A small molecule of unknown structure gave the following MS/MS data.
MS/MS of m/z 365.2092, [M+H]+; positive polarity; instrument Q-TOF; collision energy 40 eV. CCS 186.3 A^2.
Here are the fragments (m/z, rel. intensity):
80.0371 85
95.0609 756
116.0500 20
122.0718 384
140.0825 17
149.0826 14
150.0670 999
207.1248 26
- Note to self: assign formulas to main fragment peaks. 150.0670 C7H8N3O+, 122.0718 C6H8N3+, 95.0609 C5H7N2+, 80.0371 C4H4N2+
- Which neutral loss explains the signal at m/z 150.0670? C13H17N3
- Deduce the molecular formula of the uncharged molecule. C20H24N6O
- SMILES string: c1cc(C#N)ccc1CN1CCCN(C(=O)c2cnc(N(C)C)cn2)CC1
